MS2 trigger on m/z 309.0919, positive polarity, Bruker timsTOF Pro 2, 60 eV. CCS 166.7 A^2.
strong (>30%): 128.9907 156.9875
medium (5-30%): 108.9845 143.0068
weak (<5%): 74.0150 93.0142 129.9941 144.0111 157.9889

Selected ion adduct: [M+H]+. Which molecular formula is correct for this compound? C14H14ClFN4O. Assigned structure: O=C(c1ccc(F)cc1Cl)N1CCCC1Cn1ccnn1.
